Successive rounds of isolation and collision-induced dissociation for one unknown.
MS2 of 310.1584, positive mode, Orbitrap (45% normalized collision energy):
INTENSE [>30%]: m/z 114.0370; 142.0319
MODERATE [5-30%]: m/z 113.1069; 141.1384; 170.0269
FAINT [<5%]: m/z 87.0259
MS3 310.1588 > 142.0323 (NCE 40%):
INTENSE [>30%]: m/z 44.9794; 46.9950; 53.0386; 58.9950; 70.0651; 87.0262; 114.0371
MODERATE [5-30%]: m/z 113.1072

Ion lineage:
C15H24N3O2S+ -(C9H16N2O)-> C6H8NOS+
adduct: [M+H]+
formula: C15H23N3O2S
smiles: Cc1sc(=O)n(CC(=O)N2CCC(N3CCCC3)C2)c1C
